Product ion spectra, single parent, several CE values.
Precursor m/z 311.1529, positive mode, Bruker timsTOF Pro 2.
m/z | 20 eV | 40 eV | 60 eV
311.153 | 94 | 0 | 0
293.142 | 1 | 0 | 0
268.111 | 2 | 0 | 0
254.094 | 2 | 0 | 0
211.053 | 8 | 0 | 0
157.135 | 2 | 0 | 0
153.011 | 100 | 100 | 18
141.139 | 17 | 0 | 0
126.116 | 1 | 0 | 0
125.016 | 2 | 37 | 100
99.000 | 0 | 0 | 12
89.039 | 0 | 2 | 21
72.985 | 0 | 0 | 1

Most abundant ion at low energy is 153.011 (C8H6ClO+); at high energy it is 125.016 (C7H6Cl+).
Adduct: [M+H]+
Fragments: 153.011 C8H6ClO+, 141.139 C8H17N2+, 125.016 C7H6Cl+, 89.039 C7H5+
Formula: C16H23ClN2O2
Smiles: CC1CN(CC(C)O)CCN1C(=O)c1ccc(Cl)cc1C
